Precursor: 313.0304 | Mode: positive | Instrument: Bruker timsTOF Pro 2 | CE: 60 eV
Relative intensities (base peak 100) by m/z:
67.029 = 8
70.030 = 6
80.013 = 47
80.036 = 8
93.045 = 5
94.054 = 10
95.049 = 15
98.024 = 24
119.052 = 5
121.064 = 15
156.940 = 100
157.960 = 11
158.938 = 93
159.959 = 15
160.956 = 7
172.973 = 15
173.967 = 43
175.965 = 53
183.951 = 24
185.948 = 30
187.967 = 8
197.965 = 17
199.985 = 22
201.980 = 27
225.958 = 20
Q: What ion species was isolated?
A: [M+H]+
Q: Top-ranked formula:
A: C11H13BrN4O2
Q: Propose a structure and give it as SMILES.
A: CC(C)N1C(=O)CC(Nc2ncc(Br)cn2)C1=O
Q: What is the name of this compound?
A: 3-[(5-bromopyrimidin-2-yl)amino]-1-(propan-2-yl)pyrrolidine-2,5-dione
